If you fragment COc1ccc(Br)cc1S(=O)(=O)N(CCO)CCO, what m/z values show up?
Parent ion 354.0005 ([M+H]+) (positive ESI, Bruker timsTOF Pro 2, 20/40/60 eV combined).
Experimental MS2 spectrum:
70.065	47	C4H8N+
78.047	59	C6H6+
86.060	22	C4H8NO+
88.076	61	C4H10NO+
150.023	31	C4H8NO3S+
154.950	75	C6H4Br+
248.922	40	C7H6BrO3S+
335.990	100	C11H15BrNO4S+
354.001	34	C11H17BrNO5S+
Collision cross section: 162.6
